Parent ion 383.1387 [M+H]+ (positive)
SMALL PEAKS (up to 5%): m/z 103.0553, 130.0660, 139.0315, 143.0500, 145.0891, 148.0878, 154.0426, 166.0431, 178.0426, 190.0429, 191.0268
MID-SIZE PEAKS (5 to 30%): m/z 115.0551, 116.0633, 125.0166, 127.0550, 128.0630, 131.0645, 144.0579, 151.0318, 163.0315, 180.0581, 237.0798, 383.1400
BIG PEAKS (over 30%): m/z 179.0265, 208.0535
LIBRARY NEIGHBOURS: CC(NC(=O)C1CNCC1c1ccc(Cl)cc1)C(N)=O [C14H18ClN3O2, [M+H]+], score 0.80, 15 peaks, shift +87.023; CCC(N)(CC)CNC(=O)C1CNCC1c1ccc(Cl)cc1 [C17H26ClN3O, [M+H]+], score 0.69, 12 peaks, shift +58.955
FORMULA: C19H19ClN6O
PRECURSOR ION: C19H20ClN6O+
FRAGMENTS: 237.0798 C12H14ClN2O+, 208.0535 C11H11ClNO+, 179.0265 C10H8ClO+, 163.0315 C10H8Cl+, 128.0630 C10H8+
DIAGNOSTIC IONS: 125.0166 = chlorobenzyl
SMILES: O=C(NCc1nnnn1-c1ccccc1)C1CNCC1c1ccc(Cl)cc1
INSTRUMENT: Bruker timsTOF Pro 2
COLLISION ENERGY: stepped 20/40/60 eV
CCS: 196.8
